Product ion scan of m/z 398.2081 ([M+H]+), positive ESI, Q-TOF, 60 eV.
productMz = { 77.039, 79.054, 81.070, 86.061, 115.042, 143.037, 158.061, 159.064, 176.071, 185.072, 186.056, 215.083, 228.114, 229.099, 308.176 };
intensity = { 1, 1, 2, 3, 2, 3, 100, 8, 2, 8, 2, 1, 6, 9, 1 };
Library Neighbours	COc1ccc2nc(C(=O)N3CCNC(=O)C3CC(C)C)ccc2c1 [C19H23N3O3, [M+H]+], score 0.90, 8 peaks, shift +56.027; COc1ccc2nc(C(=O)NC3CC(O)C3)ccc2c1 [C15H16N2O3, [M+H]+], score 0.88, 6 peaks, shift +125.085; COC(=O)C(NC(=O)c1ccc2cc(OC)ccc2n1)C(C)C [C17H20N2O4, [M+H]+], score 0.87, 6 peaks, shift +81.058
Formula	C22H27N3O4
Smiles	COc1ccc2nc(C(=O)N3CCN(C(C)=O)C4(CCOCC4)CC3)ccc2c1
